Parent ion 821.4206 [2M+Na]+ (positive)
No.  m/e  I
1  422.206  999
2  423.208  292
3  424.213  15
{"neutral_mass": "399.2158", "formula": "C22H29N3O4", "precursor_ion": "C44H58N6NaO8+", "fragments": "422.206 C22H29N3NaO4+", "instrument": "Bruker timsTOF Pro 2", "collision_energy": "40 eV", "ccs": "282.3"}
